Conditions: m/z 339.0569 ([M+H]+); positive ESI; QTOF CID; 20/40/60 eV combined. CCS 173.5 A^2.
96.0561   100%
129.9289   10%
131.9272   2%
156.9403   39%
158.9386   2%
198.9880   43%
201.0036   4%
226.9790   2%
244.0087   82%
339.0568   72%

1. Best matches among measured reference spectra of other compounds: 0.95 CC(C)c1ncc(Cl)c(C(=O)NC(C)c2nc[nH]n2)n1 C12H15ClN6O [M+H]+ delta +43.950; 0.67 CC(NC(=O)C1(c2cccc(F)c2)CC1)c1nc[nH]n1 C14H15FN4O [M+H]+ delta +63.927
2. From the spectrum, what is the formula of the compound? C12H15BrN6O
3. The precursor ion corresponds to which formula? C12H16BrN6O+
4. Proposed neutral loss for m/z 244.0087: C4H5N3
5. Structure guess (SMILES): CC(C)c1ncc(Br)c(C(=O)NC(C)c2nc[nH]n2)n1
